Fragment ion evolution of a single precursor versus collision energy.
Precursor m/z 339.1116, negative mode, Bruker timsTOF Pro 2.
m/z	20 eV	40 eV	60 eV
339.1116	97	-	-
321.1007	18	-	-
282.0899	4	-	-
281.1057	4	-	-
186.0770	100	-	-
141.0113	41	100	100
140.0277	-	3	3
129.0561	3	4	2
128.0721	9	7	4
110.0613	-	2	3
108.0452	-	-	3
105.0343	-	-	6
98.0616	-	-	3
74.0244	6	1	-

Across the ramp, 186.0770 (C8H12NO4-) is the base peak at the low end and 141.0113 (C7H6ClO-) at the high end.
adduct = [M-H]-
fragments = 321.1007 C16H18ClN2O3-, 186.0770 C8H12NO4-, 141.0113 C7H6ClO-
formula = C16H21ClN2O4
smiles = Cc1cc(Cl)ccc1OCC(=O)NCC1(C(N)=O)CCOCC1
